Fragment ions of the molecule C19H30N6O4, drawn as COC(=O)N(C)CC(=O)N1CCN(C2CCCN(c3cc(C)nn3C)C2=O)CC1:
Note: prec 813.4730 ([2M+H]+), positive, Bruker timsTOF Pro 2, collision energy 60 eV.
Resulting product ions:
large | 102.0554 [C4H8NO2+] / 164.1186 [C9H14N3+] / 278.1978 [C14H24N5O+] / 407.2403 [C19H31N6O4+]
medium | 98.0836 [C5H10N2+] / 130.0517 [C5H8NO3+] / 131.0545 / 264.2185 [C14H26N5+] / 279.1957 / 290.1986 [C15H24N5O+] / 290.2076
Ion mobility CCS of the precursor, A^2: 272.9
